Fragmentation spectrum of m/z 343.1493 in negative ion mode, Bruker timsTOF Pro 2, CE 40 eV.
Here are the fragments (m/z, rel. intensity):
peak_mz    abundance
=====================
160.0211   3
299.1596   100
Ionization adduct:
[M-H]-
What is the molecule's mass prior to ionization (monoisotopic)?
344.1558
Precursor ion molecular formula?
C19H23N2O2S-
Formula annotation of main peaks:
299.1596 C18H23N2S-
Looking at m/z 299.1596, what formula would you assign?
C18H23N2S-
What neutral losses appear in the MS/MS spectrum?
CO2 (carbon dioxide) to 299.1596
State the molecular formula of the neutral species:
C19H24N2O2S
Unsaturation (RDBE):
9
Molecular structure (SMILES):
C1(NCc2csc(-c3cccc(C(=O)O)c3)n2)CCCCC1(C)C
